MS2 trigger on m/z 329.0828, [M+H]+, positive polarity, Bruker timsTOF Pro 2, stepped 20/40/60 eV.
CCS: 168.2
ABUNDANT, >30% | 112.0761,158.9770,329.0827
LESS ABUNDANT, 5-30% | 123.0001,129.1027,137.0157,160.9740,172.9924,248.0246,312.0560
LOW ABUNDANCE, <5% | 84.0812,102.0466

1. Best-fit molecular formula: C15H18Cl2N2O2
2. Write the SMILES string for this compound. CC1NC(=O)CCC1NC(=O)CCc1ccc(Cl)cc1Cl
3. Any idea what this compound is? 3-(2,4-dichlorophenyl)-N-(2-methyl-6-oxopiperidin-3-yl)propanamide
